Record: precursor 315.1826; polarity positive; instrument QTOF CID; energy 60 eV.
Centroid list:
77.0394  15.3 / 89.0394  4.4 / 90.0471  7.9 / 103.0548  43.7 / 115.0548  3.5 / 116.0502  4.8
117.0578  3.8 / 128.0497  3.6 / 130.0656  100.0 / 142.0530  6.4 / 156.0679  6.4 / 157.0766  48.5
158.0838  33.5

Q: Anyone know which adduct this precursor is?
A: [M+H]+
Q: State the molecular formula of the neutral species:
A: C17H22N4O2
Q: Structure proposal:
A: NC(=O)CC1(O)CCCN(Cc2ccc(-n3ccnc3)cc2)C1
